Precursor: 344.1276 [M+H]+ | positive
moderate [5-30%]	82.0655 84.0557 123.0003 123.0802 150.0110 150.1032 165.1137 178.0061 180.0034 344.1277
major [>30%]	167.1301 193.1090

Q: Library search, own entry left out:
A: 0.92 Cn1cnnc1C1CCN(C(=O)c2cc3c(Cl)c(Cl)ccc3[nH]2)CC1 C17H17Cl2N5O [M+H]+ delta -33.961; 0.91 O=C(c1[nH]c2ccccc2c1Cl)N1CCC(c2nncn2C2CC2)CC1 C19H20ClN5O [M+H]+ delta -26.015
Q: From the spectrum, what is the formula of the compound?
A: C17H18ClN5O
Q: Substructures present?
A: amide, benzene ring, indole, piperidine, aryl chloride
Q: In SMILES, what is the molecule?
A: Cn1cnnc1C1CCN(C(=O)c2[nH]c3ccccc3c2Cl)CC1
Q: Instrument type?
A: Bruker timsTOF Pro 2
Q: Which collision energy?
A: stepped 20/40/60 eV
Q: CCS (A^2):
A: 180.2
